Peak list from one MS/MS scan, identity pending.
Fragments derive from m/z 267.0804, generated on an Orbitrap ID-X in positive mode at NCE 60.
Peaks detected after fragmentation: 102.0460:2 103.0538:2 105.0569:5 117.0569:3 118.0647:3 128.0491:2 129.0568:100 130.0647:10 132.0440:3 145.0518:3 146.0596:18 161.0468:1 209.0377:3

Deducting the [M+H]+ adduct from the precursor gives 267.0804 - 1.0073 = 266.0731 Da.
Of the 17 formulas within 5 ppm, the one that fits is C12H14N2O3S (+2.3 ppm, RDBE 7).
Subformula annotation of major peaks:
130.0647 C9H8N+, loss of C3H7NO3S
129.0568 C9H7N+, loss of C3H8NO3S
Everything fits COCCNS(=O)(=O)c1cccc2cnccc12, a C12H14N2O3S molecule.
